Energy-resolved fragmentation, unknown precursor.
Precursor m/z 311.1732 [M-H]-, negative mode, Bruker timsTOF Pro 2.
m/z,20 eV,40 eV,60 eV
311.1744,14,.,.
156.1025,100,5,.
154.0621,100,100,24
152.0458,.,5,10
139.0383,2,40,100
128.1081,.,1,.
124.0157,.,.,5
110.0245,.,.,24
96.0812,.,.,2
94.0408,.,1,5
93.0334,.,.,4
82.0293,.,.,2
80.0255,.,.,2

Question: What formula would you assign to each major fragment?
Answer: 156.1025 C8H14NO2-; 154.0621 C6H8N3O2-; 152.0458 C6H6N3O2-; 110.0245 C5H4NO2-
Question: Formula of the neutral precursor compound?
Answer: C14H24N4O4
Question: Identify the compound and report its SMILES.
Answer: O=C(OC)c1cc(NC(=O)NC(CO)CC(C)(C)C)n(C)n1
